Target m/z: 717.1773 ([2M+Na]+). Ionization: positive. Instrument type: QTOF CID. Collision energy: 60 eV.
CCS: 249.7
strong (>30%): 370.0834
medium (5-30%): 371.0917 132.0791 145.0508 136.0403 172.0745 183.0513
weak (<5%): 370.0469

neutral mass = 347.0940
formula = C16H17N3O4S
fragments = 370.0834 C16H17N3NaO4S+, 136.0403 C7H6NO2+
smiles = COc1ncccc1C(=O)N1CC(S(=O)(=O)Nc2ccccc2)C1
